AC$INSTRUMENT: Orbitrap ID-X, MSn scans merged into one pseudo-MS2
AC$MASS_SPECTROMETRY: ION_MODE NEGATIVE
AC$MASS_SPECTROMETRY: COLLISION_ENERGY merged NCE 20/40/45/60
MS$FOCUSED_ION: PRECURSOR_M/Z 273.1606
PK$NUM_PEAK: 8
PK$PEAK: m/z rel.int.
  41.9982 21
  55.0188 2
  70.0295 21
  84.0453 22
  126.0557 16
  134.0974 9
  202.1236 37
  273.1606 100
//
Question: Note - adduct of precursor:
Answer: [M-H]-
Question: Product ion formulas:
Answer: 202.1236 C13H16NO-, 126.0557 C6H8NO2-, 84.0453 C4H6NO-, 70.0295 C3H4NO-, 41.9982 CNO-
Question: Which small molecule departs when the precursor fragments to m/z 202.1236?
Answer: C3H5NO
Question: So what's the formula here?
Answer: C16H22N2O2
Question: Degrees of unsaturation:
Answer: 7
Question: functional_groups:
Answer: amide, lactam, benzene ring
Question: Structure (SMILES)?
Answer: CCc1cc(NC(=O)C2(C)CCC(=O)NC2)ccc1C
